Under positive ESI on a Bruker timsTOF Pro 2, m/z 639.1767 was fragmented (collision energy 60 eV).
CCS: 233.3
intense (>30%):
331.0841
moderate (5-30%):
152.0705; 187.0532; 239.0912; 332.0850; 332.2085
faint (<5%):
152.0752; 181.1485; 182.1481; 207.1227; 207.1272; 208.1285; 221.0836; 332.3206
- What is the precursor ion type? [2M+Na]+
- Give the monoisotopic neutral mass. 308.0943
- Proposed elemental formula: C13H16N4O3S
- Annotated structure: O=C(NCCN1CCCS1(=O)=O)c1n[nH]c2ccccc12
